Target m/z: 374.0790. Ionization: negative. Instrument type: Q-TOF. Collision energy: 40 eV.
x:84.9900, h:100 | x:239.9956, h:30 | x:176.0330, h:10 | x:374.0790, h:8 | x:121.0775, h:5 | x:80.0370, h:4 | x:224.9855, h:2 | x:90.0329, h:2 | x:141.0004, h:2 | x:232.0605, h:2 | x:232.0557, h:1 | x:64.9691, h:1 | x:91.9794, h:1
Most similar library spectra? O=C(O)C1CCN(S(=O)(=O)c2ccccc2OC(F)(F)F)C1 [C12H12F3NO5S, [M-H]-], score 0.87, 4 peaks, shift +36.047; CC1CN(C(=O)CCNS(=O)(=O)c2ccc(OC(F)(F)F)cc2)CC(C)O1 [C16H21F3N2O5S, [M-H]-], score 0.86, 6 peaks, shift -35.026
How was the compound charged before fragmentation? [M-H]-
Which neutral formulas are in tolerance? C15H16F3N3O3S (-0.5 ppm), C10H19FN3O9P (+5.3 ppm), C9H18F5N3O5S (-6.5 ppm), C15H11F2N7O3 (-7.6 ppm); 135 CHNOPSFCl formulas within 10 ppm
What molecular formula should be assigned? C15H16F3N3O3S
What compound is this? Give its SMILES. c1(S(=O)(=O)NCC2CCn3ccnc3C2)ccccc1OC(F)(F)F
